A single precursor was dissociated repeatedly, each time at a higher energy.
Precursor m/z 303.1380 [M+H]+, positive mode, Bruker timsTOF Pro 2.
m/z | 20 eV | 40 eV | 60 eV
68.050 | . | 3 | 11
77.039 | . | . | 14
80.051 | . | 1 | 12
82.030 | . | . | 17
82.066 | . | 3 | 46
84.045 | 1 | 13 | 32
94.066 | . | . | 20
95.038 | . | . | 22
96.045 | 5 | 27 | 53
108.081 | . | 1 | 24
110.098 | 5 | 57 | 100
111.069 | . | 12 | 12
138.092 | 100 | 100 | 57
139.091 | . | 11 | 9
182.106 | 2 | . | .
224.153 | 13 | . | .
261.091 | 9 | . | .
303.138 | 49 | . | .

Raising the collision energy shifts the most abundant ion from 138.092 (C8H12NO+) to 110.098 (C7H12N+).
Interpreted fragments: 224.153 C12H20N2O2+; 138.092 C8H12NO+; 111.069 C6H9NO+; 110.098 C7H12N+; 108.081 C7H10N+; 96.045 C5H6NO+; 95.038 C5H5NO+; 94.066 C6H8N+
Based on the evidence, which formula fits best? C13H22N2O4S
Which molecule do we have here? 2-methanesulfonyl-2-methyl-N-[1-(2-methylcyclopropyl)-5-oxopyrrolidin-3-yl]propanamide
Propose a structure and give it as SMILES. CC1CC1N1CC(NC(=O)C(C)(C)S(C)(=O)=O)CC1=O
